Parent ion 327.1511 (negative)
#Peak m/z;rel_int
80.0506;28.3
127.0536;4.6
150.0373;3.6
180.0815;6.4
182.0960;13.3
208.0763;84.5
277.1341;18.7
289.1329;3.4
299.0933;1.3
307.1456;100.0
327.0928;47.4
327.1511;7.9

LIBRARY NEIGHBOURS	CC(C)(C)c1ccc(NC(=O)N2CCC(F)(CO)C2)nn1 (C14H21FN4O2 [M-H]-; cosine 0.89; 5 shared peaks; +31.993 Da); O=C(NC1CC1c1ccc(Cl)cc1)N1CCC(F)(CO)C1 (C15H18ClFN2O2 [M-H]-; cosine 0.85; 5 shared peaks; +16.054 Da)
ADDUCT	[M-H]-
FORMULA	C19H21FN2O2
FRAGMENTS	307.1456 C19H19N2O2-; 208.0763 C14H10NO-; 80.0506 C5H6N-
SMILES	O=C(NC1CC1c1ccc2ccccc2c1)N1CCC(F)(CO)C1
INSTRUMENT	Bruker timsTOF Pro 2
COLLISION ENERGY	stepped 20/40/60 eV
CCS	183.9
